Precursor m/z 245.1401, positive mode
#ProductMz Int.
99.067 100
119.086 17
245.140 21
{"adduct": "[M+H]+", "candidate_formulas": "C13H16N4O (+1.7 ppm), C11H21N2O2P (-5.1 ppm), C7H18F2N4O3 (-7.7 ppm); 9 CHNOPSFCl formulas within 10 ppm", "formula": "C13H16N4O", "fragments": "119.086 C9H11+; 99.067 C3H7N4+", "groups": "amide; benzene ring", "smiles": "Cc1ccc(C)c(CC(=O)Nc2nncn2C)c1", "instrument": "Bruker timsTOF Pro 2", "collision_energy": "20 eV", "ccs": "154.5"}
